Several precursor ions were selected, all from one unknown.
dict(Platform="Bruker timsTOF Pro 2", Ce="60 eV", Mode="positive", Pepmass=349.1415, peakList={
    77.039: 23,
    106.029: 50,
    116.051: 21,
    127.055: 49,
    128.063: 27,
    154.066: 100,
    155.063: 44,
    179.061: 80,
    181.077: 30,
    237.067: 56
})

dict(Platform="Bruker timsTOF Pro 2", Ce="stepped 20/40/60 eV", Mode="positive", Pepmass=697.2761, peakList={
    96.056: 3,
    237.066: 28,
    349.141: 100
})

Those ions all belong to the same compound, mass 348.1342 from 349.1415 as [M+H]+, 348.1344 from 697.2761 as [2M+H]+.
Formula	C18H16N6O2
Fragments	from the [M+H]+ precursor, 237.067 C14H9N2O2+, 181.077 C12H9N2+, 179.061 C12H7N2+, 155.063 C10H7N2+, 77.039 C6H5+
Name	3-(furan-2-yl)-N-[(4-methyl-4H-1,2,4-triazol-3-yl)methyl]-1-phenyl-1H-pyrazole-5-carboxamide
Smiles	Cn1cnnc1CNC(=O)c1cc(-c2ccco2)nn1-c1ccccc1
